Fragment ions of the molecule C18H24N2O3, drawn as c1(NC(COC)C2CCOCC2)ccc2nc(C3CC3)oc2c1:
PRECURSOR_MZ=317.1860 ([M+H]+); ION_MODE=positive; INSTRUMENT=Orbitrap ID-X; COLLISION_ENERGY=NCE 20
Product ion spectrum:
mz,intensity,formula
317.1862,100,C18H25N2O3+
285.1600,40,C17H21N2O2+
199.0869,2,C12H11N2O+
187.0867,40,C11H11N2O+
175.0867,51,C10H11N2O+
143.1066,31,C8H15O2+
113.0960,4,C7H13O+
111.0803,50,C7H11O+
95.0855,3,C7H11+
93.0698,23,C7H9+
83.0854,7,C6H11+
83.0491,4,C5H7O+
81.0698,13,C6H9+
67.0541,18,C5H7+
55.0542,6,C4H7+
43.0178,2,C2H3O+
